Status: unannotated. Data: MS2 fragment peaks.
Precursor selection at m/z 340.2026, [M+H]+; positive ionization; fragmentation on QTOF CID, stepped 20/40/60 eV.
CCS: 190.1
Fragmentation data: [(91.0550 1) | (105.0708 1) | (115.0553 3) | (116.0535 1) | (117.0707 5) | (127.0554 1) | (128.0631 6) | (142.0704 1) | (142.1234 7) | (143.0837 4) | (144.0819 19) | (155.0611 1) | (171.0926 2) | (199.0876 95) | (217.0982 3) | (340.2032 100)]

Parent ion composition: C20H26N3O2+. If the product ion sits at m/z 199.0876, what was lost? C8H15NO. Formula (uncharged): C20H25N3O2. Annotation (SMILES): Cc1ccc(-c2cc(C(=O)N3CCC4(CCCOC4)C3)[nH]n2)cc1C.
